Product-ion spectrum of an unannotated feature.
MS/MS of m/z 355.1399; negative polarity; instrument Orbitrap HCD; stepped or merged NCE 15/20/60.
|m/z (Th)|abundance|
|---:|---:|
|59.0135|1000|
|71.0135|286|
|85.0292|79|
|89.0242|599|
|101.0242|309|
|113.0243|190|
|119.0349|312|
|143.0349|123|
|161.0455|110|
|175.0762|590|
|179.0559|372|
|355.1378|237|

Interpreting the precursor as [M-H]- gives M = 355.1399 + 1.0073, i.e. 356.1472 Da.
39 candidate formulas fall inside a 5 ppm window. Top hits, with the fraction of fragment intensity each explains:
C17H24O8 +0.2 ppm, 100%
C12H21N8O3P -0.7 ppm, 89%
C11H17FN10O3 +0.7 ppm, 89%
C18H20N4O4 -3.6 ppm, 88%
C10H21FN6O7 +4.5 ppm, 100%
Parsimony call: C17H24O8 (+0.2 ppm, RDBE 6) beats C10H21FN6O7, which covers the fragments equally but needs more heteroatom kinds.
Annotated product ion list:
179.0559 C6H11O6-, loss of C11H12O2
175.0762 C11H11O2-, loss of a hexose (C6H12O6)
119.0349 C4H7O4-, loss of C13H16O4
89.0242 C3H5O3-, loss of C14H18O5
59.0135 C2H3O2-, loss of C15H20O6; acetate or sugar cross-ring ion
Bond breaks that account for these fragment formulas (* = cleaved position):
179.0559 *OC1OC(CO)C(O)C(O)C1O
175.0762 *C(CCc1ccccc1)CC(=O)O
119.0349 *OC(CO)C(O)C(*)O
59.0135 *CC(=O)O
The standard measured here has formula C17H24O8 and structure C(CC(CC(=O)O)OC1OC(CO)C(O)C(O)C1O)c1ccccc1.
FYI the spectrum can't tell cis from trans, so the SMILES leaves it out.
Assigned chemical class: Fatty acyl glycosides
